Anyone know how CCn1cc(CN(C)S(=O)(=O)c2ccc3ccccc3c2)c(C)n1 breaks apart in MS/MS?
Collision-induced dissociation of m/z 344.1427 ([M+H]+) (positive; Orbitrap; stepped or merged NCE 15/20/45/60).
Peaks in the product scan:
strong (>30%): 95.060 [C5H7N2+] 123.091 [C7H11N2+] 124.099 [C7H12N2+] 145.065 155.060 191.016 [C10H7O2S+] 344.142 [C18H22N3O2S+]
medium (5-30%): 68.049 69.057 82.065 83.073 109.076 [C6H9N2+] 152.118 [C8H14N3+] 234.058 [C12H12NO2S+]
weak (<5%): 91.054 103.054 119.049 127.054 [C10H7+] 147.026 [C9H7S+]
